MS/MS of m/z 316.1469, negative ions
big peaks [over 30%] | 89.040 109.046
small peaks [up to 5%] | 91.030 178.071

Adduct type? [M-H]-
Q: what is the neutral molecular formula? C17H20FN3O2
Q: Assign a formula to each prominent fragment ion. 109.046 C7H6F-, 89.040 C7H5-
Inferred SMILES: Cc1ccc(C(=O)NC2CCOC(c3cnn(C)c3)C2)cc1F
Instrument: Bruker timsTOF Pro 2
Energy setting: 60 eV
CCS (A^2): 181.9
